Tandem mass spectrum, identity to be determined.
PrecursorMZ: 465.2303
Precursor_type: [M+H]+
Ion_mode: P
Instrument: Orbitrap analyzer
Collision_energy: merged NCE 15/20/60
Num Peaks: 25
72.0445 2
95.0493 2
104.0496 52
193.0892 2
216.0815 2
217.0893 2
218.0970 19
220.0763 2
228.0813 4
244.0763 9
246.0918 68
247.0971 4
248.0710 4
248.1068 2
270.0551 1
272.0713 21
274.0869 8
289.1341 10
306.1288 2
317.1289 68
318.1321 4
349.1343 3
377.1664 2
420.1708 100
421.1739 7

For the [M+H]+ case the neutral comes to 465.2303 - 1.0073 = 464.2230 Da.
5 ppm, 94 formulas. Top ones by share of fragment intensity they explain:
C28H33ClN2O2 -0.1 ppm, 64%
C27H33N2O3P +0.3 ppm, 69%
C26H29FN4O3 +1.4 ppm, 69%
C29H28N4O2 +3.9 ppm, 96%
With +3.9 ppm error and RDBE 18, C29H28N4O2 fits the fragments better than the alternatives.
Peak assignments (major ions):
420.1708 C27H22N3O2+, loss of dimethylamine or ethylamine (C2H7N)
272.0713 C18H10NO2+, loss of C11H19N3
244.0763 C17H10NO+, loss of C12H19N3O
218.0970 C16H12N+, loss of C13H17N3O2
104.0496 C7H6N+, loss of C22H23N3O2
Taken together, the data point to CCNC(=O)C#Cc1ccc2c(C(=Nc3ccc(CN(C)C)cc3)c3ccccc3)c(O)[nH]c2c1 (C29H28N4O2).
